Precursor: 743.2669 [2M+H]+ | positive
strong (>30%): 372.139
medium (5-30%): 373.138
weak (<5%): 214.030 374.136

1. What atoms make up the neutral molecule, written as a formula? C19H21N3O3S
2. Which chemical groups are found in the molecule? amide; secondary amine; benzene ring; morpholine; furan; thiazole
3. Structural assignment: O=C(CCNCc1ccc(-c2nc3ccccc3s2)o1)N1CCOCC1
4. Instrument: Bruker timsTOF Pro 2
5. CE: 20 eV
6. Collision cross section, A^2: 261.0
